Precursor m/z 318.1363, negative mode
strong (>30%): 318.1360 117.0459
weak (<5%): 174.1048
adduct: [M-H]-
candidate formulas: C18H17N5O (+0.8 ppm), C8H23F2N7S2 (+3.6 ppm), C10H21F4N5S (-5.6 ppm), C9H20F3N5O4 (-9.9 ppm); 34 CHNOPSFCl formulas within 10 ppm
formula: C18H17N5O
fragments: 174.1048 C10H12N3-; 117.0459 C7H5N2-
smiles: CCCn1c(NC(=O)c2n[nH]c3ccccc23)nc2ccccc21
instrument: Bruker timsTOF Pro 2
collision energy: 20 eV
ccs: 179.3
